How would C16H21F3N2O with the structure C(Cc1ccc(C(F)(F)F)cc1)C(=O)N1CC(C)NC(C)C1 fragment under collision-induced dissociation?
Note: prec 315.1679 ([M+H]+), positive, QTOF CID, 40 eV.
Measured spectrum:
115.123 100 (C6H15N2+) / 173.058 73 (C9H8F3+) / 153.052 43 / 98.097 35 (C6H12N+) / 133.045 24 (C9H6F+) / 258.111 16 (C13H15F3NO+) / 159.042 11 (C8H6F3+) / 113.108 10 (C6H13N2+)
CCS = 164.0
